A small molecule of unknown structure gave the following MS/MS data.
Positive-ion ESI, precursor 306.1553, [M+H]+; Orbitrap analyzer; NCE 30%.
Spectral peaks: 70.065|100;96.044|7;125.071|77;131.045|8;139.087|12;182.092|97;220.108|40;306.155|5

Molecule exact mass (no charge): 305.1488. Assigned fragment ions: 182.092 C8H12N3O2+, 125.071 C6H9N2O+, 70.065 C4H8N+. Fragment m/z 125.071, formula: C6H9N2O+. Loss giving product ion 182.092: C6H8N2O. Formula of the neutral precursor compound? C14H19N5O3. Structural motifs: urea; pyrrolidine; pyrimidine. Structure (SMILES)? Cc1cc(C)nc(OC2CCN(C(=O)N3CCNC3=O)C2)n1.
